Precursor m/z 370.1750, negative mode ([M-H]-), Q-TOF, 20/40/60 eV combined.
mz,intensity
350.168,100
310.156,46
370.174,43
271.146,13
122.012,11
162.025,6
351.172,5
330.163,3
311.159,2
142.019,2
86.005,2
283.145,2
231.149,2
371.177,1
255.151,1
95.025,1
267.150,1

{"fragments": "350.168 C18H22F2N3O2-; 310.156 C18H20N3O2-; 271.146 C16H19N2O2-", "formula": "C18H24F3N3O2", "rdbe": "7", "smiles": "CC1(C(=O)NCC(=O)NCC(F)(F)F)CCN(Cc2ccccc2)CC1"}
